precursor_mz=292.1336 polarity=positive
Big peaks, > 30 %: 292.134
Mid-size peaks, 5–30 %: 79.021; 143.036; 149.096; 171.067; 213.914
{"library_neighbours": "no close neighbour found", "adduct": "[M+H-H2O]+", "formula": "C19H19NO3", "class": "Organoheterocyclic compounds > Indoles and derivatives > Indolecarboxylic acids and derivatives", "smiles": "O=C(O)c1cn(CCOc2cc(C)ccc2C)c2ccccc12", "instrument": "Orbitrap ID-X", "collision_energy": "NCE 20%"}
